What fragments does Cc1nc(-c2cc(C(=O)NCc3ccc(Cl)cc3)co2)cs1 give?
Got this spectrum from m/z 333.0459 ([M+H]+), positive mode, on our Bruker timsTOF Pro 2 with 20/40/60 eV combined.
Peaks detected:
m=89.0386;h=12 m=90.0460;h=4 m=94.9952;h=6 m=98.9999;h=5 m=125.0158;h=100 m=126.0012;h=3 m=136.0220;h=8 m=164.0170;h=6 m=166.0323;h=3 m=192.0120;h=7 m=333.0465;h=60
Ion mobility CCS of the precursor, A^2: 189.4
